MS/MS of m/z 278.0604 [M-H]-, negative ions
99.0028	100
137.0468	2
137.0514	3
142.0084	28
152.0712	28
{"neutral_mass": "279.0678", "formula": "C12H13N3O3S", "smiles": "COc1cc(CNC(=O)Nc2nccs2)ccc1O", "instrument": "Bruker timsTOF Pro 2", "collision_energy": "20 eV", "ccs": "161.0"}
